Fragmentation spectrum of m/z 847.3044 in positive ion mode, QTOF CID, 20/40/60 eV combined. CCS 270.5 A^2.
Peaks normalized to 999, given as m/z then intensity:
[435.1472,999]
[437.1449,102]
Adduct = [2M+Na]+
Formula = C21H24N4O3S
